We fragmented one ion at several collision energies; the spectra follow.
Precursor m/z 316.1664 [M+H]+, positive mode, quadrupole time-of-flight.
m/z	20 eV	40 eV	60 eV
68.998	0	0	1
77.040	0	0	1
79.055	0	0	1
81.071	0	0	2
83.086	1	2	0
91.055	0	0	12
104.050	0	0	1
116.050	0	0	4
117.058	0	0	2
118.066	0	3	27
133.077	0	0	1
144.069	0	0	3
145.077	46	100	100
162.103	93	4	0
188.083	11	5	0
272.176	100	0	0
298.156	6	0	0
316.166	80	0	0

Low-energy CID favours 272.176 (C16H22N3O+), whereas high-energy CID favours 145.077 (C9H9N2+).
Fragments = 272.176 C16H22N3O+; 188.083 C10H10N3O+; 162.103 C9H12N3+; 145.077 C9H9N2+; 118.066 C8H8N+; 91.055 C7H7+
Formula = C17H21N3O3
Smiles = Cc1ccc2[nH]c(CNC(=O)C(C(=O)O)C3CCCC3)nc2c1
Name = 2-cyclopentyl-2-{[(5-methyl-1H-1,3-benzodiazol-2-yl)methyl]carbamoyl}acetic acid
